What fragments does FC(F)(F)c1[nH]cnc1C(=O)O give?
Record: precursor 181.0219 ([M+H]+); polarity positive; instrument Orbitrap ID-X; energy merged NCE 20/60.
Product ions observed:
90.015 2
115.010 10
115.994 38
135.016 14
181.022 100
